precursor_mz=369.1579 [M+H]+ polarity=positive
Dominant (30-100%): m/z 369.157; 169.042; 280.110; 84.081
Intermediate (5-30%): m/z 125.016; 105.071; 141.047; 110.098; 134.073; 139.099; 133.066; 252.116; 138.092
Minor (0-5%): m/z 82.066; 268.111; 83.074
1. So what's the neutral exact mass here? 368.1503
2. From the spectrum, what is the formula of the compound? C18H25ClN2O4
3. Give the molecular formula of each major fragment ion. 280.110 C15H19ClNO2+, 169.042 C9H10ClO+, 141.047 C8H10Cl+, 139.099 C8H13NO+, 125.016 C7H6Cl+, 110.098 C7H12N+, 105.071 C8H9+, 84.081 C5H10N+
4. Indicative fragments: 125.016 = chlorobenzyl; 84.081 = tetrahydropyridinium (piperidine type)
5. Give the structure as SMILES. Cc1ccc(Cl)c(OC(C)C(=O)N2CCC(N(C)CC(=O)O)CC2)c1
6. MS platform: Bruker timsTOF Pro 2
7. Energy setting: stepped 20/40/60 eV
8. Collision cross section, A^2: 182.8
